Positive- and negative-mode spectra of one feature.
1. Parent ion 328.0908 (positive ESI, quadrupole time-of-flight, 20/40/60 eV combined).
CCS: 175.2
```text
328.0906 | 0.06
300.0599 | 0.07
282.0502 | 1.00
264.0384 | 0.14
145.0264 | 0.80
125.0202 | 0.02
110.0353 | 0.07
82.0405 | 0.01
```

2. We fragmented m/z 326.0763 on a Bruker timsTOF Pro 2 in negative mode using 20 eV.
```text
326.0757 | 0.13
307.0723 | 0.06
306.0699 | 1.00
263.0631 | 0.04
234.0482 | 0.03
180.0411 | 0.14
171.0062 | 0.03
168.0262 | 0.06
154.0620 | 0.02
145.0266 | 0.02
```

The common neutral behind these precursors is 327.0835 from 328.0908 as [M+H]+; 327.0836 from 326.0763 as [M-H]-.
- Provide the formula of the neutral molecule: C14H12F3N3O3
- Key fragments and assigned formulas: from the [M-H]- precursor, 306.0699 C14H10F2N3O3-, 234.0482 C11H6F2N3O-, 180.0411 C7H6N3O3-, 171.0062 C8H2F3O-, 168.0262 C8H4F2NO-
- Compound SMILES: CCOC(=O)c1cc(NC(=O)Cc2cc(F)c(F)cc2F)[nH]n1
